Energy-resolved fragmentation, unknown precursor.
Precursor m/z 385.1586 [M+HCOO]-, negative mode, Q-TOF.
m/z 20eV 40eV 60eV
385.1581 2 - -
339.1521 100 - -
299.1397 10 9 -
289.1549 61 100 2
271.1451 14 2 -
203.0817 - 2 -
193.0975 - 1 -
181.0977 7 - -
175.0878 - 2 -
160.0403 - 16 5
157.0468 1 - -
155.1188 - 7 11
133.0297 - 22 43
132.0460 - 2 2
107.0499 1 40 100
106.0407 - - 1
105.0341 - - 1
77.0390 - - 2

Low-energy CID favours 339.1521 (C17H21F2N2O3-), whereas high-energy CID favours 107.0499 (C7H7O-).
fragments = 339.1521 C17H21F2N2O3-; 289.1549 C16H21N2O3-; 271.1451 C16H19N2O2-; 160.0403 C9H6NO2-; 155.1188 C8H15N2O-; 133.0297 C8H5O2-; 107.0499 C7H7O-
formula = C17H22F2N2O3
smiles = O=C(Cc1ccccc1OC(F)F)NCCNC(=O)C1CCCC1
name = N-[2-(cyclopentylformamido)ethyl]-2-[2-(difluoromethoxy)phenyl]acetamide
